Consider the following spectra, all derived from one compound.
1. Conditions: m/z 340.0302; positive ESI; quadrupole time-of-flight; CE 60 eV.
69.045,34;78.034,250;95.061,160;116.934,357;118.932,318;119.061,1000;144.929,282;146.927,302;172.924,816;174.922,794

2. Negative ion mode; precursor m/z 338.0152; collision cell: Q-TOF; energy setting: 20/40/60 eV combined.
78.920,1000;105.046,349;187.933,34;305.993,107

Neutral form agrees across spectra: 339.0229 from 340.0302 as [M+H]+; 339.0225 from 338.0152 as [M-H]-.
{"formula": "C13H14BrN3O3", "fragments": "from the [M+H]+ precursor, 172.924 C5H2BrO2+, 144.929 C4H2BrO+, 119.061 C7H7N2+, 116.934 C3H2Br+, 78.034 C5H4N+", "smiles": "COC1CC(c2ncc[nH]2)N(C(=O)c2coc(Br)c2)C1"}
